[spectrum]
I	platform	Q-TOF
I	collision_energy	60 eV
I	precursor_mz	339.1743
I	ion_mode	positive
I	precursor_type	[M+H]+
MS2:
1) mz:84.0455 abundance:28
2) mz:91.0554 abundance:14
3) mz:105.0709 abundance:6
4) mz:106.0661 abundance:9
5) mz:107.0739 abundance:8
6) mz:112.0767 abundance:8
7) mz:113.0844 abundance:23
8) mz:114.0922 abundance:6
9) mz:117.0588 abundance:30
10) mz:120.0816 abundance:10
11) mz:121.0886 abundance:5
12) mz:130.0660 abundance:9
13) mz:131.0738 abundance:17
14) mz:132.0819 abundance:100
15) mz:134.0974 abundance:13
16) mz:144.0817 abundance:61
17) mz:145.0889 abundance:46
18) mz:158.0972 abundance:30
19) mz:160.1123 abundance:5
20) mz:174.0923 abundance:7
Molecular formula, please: C17H26N2O3S
Compound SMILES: CCC1CN(C)c2ccccc2CN1C(=O)CS(=O)(=O)C(C)C
